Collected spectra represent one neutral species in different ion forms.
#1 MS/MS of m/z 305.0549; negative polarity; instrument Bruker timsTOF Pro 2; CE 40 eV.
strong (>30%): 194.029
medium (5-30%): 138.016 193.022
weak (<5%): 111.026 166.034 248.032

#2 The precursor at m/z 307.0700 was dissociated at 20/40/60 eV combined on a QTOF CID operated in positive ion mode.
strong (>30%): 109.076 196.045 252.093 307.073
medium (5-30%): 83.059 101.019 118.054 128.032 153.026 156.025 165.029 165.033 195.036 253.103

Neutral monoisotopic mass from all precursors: 306.0622 from 305.0549 as [M-H]-, 306.0627 from 307.0700 as [M+H]+.
Q: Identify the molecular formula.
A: C15H9F3N2O2
Q: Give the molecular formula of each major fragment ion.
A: from the [M+H]+ precursor, 196.045 C9H6F2N2O+, 153.026 C7H3F2N2+
Q: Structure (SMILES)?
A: O=c1[nH]c(COc2ccc(F)cc2)nc2cc(F)c(F)cc12
